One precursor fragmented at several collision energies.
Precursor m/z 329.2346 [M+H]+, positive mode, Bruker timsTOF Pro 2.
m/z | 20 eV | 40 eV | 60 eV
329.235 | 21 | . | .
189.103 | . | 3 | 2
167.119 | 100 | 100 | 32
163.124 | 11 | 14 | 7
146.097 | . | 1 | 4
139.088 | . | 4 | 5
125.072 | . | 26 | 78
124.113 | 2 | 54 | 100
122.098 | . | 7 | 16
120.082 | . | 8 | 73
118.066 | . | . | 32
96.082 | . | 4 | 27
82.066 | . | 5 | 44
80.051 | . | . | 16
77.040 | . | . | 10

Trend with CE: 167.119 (C9H15N2O+) dominant early, 124.113 (C8H14N+) dominant late.
Neutral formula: C19H28N4O. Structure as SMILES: C=CCN1CCC(NC(=O)N2CCN(c3ccccc3)CC2)CC1.
